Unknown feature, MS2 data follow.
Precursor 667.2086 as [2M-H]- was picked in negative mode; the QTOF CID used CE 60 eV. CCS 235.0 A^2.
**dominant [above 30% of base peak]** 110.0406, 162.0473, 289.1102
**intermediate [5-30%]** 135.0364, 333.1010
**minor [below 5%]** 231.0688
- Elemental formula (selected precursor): C30H29F2N8O8-
- Annotated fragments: 162.0473 C8H5FN3-
- Which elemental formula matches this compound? C15H15FN4O4
- In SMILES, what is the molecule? O=C(O)CC1COCCN1C(=O)c1cnn(-c2ccc(F)cc2)n1
